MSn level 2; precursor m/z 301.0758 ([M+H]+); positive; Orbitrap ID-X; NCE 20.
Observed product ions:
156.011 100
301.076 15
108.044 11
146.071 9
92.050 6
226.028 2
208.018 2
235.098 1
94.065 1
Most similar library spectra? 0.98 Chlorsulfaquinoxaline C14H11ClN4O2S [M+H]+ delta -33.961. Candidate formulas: C22H8N2 (-0.7 ppm), C10H15ClF2N2O4 (-1.1 ppm), C14H12N4O2S (+1.4 ppm), C13H14ClFN2O3 (+2.8 ppm), C11H19ClFO4P (-2.8 ppm); 25 CHNOPSFCl formulas within 5 ppm. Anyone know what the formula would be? C14H12N4O2S. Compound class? Organoheterocyclic compounds > Diazanaphthalenes > Benzodiazines. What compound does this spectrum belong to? sulfaquinoxaline. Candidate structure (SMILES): Nc1ccc(S(=O)(=O)Nc2cnc3ccccc3n2)cc1.
